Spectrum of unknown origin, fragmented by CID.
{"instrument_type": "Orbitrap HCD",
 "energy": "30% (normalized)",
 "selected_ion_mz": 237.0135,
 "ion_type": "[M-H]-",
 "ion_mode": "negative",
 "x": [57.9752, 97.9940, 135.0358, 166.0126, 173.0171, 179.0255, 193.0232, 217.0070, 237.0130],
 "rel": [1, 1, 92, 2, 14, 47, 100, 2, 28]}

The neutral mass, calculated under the [M-H]- assumption, is 237.0135 + 1.0073 = 238.0208 Da.
Formula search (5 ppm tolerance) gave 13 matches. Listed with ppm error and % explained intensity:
C9H9ClF2O3 -0.2 ppm, 44%
C10H7FN2O2S -1.9 ppm, 100%
C7H5F3N2O4 +2.7 ppm, 41%
Fragment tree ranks C10H7FN2O2S first (-1.9 ppm, RDBE 8).
Consistent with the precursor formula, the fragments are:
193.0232 C9H6FN2S-, loss of carbon dioxide (CO2)
173.0171 C9H5N2S-, loss of CHFO2
Interpreted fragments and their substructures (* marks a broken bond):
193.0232 *c1ccc(Nc2nccs2)cc1F
173.0171 *c1ccc(Nc2nccs2)cc1*
The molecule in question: 2-fluoro-4-[(1,3-thiazol-2-yl)amino]benzoic acid (C10H7FN2O2S), SMILES O=C(O)c1ccc(Nc2nccs2)cc1F.
Positional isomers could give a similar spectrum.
